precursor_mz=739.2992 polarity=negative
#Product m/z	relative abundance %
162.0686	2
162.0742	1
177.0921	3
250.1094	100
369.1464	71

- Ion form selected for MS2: [2M-H]-
- Which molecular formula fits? C20H22N2O5
- What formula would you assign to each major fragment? 369.1464 C20H21N2O5-, 250.1094 C13H16NO4-
- What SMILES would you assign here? COc1cc2c(cc1OC)C(CC(=O)O)N(C(=O)Cc1cccnc1)CC2
- Instrument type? Bruker timsTOF Pro 2
- Collision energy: stepped 20/40/60 eV
- Collision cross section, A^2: 264.6
